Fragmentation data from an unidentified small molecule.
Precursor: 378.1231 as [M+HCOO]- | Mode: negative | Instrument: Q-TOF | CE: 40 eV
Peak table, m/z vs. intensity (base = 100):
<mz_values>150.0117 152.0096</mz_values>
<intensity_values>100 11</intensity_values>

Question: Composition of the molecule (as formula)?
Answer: C17H20ClN3O2
Question: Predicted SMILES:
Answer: c1c(Cl)ccc2c1ccn2CCC(=O)N1CCCCC1C(N)=O
